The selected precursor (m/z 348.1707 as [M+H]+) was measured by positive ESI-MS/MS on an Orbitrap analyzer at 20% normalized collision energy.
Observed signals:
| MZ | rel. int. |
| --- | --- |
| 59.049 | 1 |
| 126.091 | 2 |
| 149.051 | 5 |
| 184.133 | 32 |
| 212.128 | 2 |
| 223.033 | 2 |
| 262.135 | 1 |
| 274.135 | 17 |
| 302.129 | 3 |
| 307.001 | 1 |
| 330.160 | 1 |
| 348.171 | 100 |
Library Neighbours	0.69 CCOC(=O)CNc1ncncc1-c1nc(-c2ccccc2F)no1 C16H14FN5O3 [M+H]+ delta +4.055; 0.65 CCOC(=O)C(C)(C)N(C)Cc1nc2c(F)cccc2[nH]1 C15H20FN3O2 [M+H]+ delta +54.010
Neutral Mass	347.1645
Formula	C18H22FN3O3
Smiles	CCOCC(=O)N1CCCC(Cc2nc(-c3ccccc3F)no2)C1
